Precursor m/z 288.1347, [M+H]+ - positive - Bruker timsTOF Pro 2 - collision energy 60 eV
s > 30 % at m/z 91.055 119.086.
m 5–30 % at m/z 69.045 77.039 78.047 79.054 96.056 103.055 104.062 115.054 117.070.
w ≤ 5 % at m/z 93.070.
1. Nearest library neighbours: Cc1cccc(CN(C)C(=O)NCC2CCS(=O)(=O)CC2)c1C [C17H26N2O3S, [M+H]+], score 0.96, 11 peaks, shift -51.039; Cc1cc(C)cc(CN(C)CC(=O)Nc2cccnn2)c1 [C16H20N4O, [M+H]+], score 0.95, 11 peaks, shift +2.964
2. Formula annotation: C15H17N3O3
3. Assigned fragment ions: 119.086 C9H11+, 117.070 C9H9+, 91.055 C7H7+
4. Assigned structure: Cc1cc(C)cc(CC(=O)Nc2cnn(CC(=O)O)c2)c1
